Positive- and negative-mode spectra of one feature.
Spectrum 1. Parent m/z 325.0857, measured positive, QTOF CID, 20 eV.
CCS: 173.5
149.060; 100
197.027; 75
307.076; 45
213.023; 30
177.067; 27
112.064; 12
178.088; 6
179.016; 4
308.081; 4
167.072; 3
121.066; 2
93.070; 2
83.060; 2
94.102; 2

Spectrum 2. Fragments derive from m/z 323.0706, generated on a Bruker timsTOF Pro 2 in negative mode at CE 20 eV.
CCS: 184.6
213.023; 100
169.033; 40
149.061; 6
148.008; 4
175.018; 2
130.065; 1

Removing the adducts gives 324.0784 from 325.0857 as [M+H]+, 324.0779 from 323.0706 as [M-H]-.
formula	C14H16N2O5S
fragments	from the [M+H]+ precursor, 307.076 C14H15N2O4S+, 213.023 C9H9O4S+, 197.027 C9H9O3S+, 149.060 C9H9O2+, 112.064 C5H8N2O+
smiles	CCc1oncc1NS(=O)(=O)c1cc(C)c(C)c(C(=O)O)c1
